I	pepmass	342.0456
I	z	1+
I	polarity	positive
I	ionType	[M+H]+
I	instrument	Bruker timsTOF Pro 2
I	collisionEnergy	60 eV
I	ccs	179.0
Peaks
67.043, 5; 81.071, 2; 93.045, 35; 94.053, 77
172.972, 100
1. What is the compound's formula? C13H16BrN3O3
2. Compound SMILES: O=C(Nc1ccncc1Br)NC1CCC(C(=O)O)CC1
